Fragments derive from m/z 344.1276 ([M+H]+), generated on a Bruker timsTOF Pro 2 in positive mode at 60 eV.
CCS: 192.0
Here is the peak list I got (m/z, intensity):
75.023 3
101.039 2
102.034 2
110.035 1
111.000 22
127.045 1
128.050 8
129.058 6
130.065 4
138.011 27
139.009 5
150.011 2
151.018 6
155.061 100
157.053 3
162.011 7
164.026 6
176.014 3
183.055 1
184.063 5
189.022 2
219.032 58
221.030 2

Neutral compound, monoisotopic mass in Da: 343.1200
Formula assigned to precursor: C17H19ClN5O+
Top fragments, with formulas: 219.032 C11H8ClN2O+, 162.011 C9H5ClN+, 155.061 C10H7N2+, 111.000 C6H4Cl+
Calculated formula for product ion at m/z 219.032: C11H8ClN2O+
The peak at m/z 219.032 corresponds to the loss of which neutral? C6H11N3
Q: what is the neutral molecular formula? C17H18ClN5O
DBE: 11
Contained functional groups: amide; benzene ring; pyrazole; aryl chloride
Suggested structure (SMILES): Cc1cn(-c2ccccc2Cl)nc1C(=O)Nc1cnn(C(C)C)c1
Any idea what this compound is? 1-(2-chlorophenyl)-4-methyl-N-[1-(propan-2-yl)-1H-pyrazol-4-yl]-1H-pyrazole-3-carboxamide
